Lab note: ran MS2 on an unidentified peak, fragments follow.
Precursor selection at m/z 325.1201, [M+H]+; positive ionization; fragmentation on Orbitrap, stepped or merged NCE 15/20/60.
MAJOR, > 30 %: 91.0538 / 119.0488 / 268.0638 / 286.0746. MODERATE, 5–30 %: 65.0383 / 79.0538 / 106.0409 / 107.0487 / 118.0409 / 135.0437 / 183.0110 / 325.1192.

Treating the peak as [M+H]+ leaves a neutral of 325.1201 - 1.0073 = 324.1128 Da.
5 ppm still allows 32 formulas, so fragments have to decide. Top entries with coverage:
C9H21N6O3PS -1.6 ppm, 67%
C18H17ClN4 -4.2 ppm, 75%
C15H20N2O4S -4.8 ppm, 88%
Annotation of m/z 183.0110 as C8H7O3S+ requires C15H20N2O4S; C18H17ClN4 cannot supply it.
Taking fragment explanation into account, C15H20N2O4S ranks highest (-4.8 ppm; RDBE 7).
Given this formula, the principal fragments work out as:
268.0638 C12H14NO4S+, loss of C3H7N
183.0110 C8H7O3S+, loss of C7H14N2O
119.0488 C8H7O+, loss of C7H14N2O3S
118.0409 C8H6O+, loss of C7H15N2O3S
91.0538 C7H7+, loss of C8H14N2O4S
Matched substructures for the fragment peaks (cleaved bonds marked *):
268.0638 *C(=O)c1cc(S(=O)(=O)N2CCOCC2)ccc1C
183.0110 *C(=O)c1cc(S(*)(=O)=O)ccc1C
119.0488 *C(=O)c1cc(*)ccc1C
118.0409 *C(=O)c1cc(*)ccc1C
ID: Cc1ccc(S(=O)(=O)N2CCOCC2)cc1C(=O)NC1CC1  FORMULA: C15H20N2O4S
